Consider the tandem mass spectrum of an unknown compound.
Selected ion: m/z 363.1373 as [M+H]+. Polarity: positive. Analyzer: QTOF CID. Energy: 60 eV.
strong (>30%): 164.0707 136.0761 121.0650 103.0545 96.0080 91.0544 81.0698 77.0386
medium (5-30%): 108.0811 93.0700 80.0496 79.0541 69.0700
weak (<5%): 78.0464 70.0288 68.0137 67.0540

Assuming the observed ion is [M+H]+, M is 363.1373 - 1.0073 = 362.1300 Da.
Mass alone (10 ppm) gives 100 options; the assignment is C18H22N2O4S, error 0.0 ppm, RDBE 9.
Interpretation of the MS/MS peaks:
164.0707 C9H10NO2+, loss of C9H13NO2S
136.0761 C8H10NO+, loss of C10H13NO3S
121.0650 C8H9O+, loss of C10H14N2O3S
103.0545 C8H7+, loss of C10H16N2O4S
77.0386 C6H5+, loss of C12H18N2O4S; phenyl
Fragment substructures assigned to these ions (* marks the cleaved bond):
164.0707 *C(=O)c1coc(C2CCCC2)n1
136.0761 *c1coc(C2CCCC2)n1
103.0545 *c1ccc(C(*)C)cc1
77.0386 *c1ccc(*)cc1
In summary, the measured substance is C1CCCC1c1nc(C(=O)NC(C)c2ccc(S(C)(=O)=O)cc2)co1, of composition C18H22N2O4S.
